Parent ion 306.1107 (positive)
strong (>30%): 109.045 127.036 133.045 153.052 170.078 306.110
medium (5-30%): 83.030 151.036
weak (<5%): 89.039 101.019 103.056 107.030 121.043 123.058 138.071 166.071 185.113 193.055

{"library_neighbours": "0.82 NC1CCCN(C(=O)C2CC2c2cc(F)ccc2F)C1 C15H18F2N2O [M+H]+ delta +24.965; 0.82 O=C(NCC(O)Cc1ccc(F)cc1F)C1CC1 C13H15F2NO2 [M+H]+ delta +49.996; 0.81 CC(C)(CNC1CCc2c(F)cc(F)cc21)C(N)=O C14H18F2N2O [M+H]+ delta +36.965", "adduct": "[M+H-H2O]+", "neutral_mass": "323.1133", "formula": "C17H16F3NO2", "fragments": "133.045 C9H6F+; 127.036 C7H5F2+; 109.045 C7H6F+", "diagnostic_ions": "109.045 = fluorobenzyl", "smiles": "O=C(Cc1ccccc1F)NCC(O)Cc1ccc(F)cc1F", "name": "N-[3-(2,4-difluorophenyl)-2-hydroxypropyl]-2-(2-fluorophenyl)acetamide", "instrument": "Bruker timsTOF Pro 2", "collision_energy": "stepped 20/40/60 eV", "ccs": "162.6"}
